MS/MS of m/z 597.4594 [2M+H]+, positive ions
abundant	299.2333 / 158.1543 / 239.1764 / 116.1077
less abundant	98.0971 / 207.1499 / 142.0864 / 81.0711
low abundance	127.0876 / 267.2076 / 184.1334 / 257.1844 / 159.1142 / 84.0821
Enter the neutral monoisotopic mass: 298.2256. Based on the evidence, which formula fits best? C16H30N2O3. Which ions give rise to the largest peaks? 299.2333 C16H31N2O3+; 239.1764 C13H23N2O2+; 207.1499 C12H19N2O+; 158.1543 C9H20NO+; 142.0864 C7H12NO2+; 116.1077 C6H14NO+; 98.0971 C6H12N+; 81.0711 C6H9+. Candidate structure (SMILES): COC1CCC(NC(=O)NC2CCC(OC(C)C)CC2)C1. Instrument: Bruker timsTOF Pro 2. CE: 40 eV. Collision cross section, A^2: 268.4.
